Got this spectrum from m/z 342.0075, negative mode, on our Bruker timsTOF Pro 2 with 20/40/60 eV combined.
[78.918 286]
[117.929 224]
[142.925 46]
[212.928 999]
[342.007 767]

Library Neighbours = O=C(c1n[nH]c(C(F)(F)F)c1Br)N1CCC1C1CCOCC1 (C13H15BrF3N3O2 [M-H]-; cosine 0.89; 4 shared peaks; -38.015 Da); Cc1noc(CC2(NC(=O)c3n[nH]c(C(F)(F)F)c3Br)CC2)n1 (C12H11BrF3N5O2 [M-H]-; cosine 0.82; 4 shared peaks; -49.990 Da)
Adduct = [M-H]-
Formula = C10H13BrF3N3O2
Diagnostic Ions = 78.918 = bromide
Smiles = CCC(O)C(C)NC(=O)c1n[nH]c(C(F)(F)F)c1Br
